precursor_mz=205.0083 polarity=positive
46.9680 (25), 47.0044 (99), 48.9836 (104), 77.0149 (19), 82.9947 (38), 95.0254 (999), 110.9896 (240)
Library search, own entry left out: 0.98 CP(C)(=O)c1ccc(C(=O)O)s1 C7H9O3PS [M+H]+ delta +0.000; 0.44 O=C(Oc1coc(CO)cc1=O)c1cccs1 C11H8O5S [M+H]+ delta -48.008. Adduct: [M+H]+. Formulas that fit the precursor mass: C7H9O3PS (+0.1 ppm), C8H9ClO2S (-0.8 ppm), C6H3ClF2N4 (-2.0 ppm), C3H10Cl2N4S (+3.4 ppm), C4H7F3N2S2 (+3.7 ppm); 7 CHNOPSFCl formulas within 5 ppm. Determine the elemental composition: C7H9O3PS. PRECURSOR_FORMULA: C7H10O3PS+. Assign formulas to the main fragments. 110.9896 C5H3OS+; 82.9947 C4H3S+; 47.0044 CH4P+. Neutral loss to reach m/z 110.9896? C2H7O2P. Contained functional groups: carboxylic acid, thiophene. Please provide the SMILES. CP(C)(=O)c1csc(C(=O)O)c1. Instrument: Orbitrap ID-X. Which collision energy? NCE 60%.
